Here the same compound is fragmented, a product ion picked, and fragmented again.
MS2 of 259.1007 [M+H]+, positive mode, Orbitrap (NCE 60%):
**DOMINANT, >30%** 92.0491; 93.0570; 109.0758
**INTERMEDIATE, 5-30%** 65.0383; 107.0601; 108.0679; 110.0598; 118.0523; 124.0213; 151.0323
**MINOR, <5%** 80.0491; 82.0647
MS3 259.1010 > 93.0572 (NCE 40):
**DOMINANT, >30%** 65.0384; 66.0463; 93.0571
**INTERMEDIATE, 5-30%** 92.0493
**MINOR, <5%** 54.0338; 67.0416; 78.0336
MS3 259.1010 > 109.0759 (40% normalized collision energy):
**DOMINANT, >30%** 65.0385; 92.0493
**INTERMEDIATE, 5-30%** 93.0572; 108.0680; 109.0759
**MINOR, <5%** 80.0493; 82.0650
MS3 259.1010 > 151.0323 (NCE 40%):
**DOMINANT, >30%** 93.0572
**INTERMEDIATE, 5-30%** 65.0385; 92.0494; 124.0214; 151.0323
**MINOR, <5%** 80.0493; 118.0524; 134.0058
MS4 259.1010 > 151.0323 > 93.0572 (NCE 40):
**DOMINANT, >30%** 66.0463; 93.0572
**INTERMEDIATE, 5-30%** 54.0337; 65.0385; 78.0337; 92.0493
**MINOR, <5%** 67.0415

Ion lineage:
C13H15N4S+ -(C7H8N3S)-> C6H7N+
C13H15N4S+ -(C7H6N2S)-> C6H9N2+
C13H15N4S+ -(C6H8N2)-> C7H7N2S+ -(CNS)-> C6H7N+
{"formula": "C13H14N4S", "smiles": "Nc1ccc(N=C(S)Nc2ccc(N)cc2)cc1", "name": "1,3-bis(4-aminophenyl)thiourea"}
